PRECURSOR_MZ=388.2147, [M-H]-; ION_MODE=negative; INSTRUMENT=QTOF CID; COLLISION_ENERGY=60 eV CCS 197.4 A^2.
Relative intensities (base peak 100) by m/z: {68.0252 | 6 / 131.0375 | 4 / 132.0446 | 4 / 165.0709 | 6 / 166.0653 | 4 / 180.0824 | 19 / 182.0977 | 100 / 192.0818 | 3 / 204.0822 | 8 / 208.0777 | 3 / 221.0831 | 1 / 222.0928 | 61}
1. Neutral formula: C23H27N5O
2. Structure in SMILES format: O=C(CN1CCC(Cn2ccnn2)CC1)Nc1ccccc1Cc1ccccc1
